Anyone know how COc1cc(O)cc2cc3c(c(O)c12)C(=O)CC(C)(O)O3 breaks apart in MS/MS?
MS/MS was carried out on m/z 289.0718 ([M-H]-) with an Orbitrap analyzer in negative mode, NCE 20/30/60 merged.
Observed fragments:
mz,intensity,formula
160.016,5,C9H4O3-
161.024,12,C9H5O3-
162.032,6,C9H6O3-
190.027,68,C10H6O4-
205.050,100,C11H9O4-
216.006,3,C11H4O5-
231.029,4,C12H7O5-
274.047,7,C14H10O6-
289.070,36,C15H13O6-
